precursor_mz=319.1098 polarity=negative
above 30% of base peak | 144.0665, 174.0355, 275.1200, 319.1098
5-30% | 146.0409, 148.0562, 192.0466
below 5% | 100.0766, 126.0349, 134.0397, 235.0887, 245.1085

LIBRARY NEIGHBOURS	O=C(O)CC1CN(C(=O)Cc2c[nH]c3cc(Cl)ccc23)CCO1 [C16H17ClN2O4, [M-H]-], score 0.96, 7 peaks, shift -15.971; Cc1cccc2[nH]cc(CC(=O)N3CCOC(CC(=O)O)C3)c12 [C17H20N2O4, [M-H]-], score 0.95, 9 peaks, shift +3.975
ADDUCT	[M-H]-
NEUTRAL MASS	320.1172
CANDIDATE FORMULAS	C16H17FN2O4 (-0.5 ppm), C8H19ClF2N6O3 (-1.4 ppm), C17H13FN6 (-4.7 ppm), C11H23F2O6P (-9.2 ppm); 59 CHNOPSFCl formulas within 10 ppm
FORMULA	C16H17FN2O4
PRECURSOR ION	C16H16FN2O4-
FRAGMENTS	275.1200 C15H16FN2O2-, 245.1085 C14H14FN2O-, 148.0562 C9H7FN-, 146.0409 C9H5FN-, 144.0665 C6H10NO3-
SMILES	O=C(O)CC1CN(C(=O)Cc2c[nH]c3cc(F)ccc23)CCO1
INSTRUMENT	Bruker timsTOF Pro 2
COLLISION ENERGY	20/40/60 eV combined
CCS	176.0
